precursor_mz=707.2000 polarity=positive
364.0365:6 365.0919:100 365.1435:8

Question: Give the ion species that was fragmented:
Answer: [2M+Na]+
Question: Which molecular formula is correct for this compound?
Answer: C18H18N2O3S
Question: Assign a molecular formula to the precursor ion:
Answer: C36H36N4NaO6S2+
Question: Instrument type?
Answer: Bruker timsTOF Pro 2
Question: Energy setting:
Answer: 40 eV
Question: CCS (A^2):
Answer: 267.1
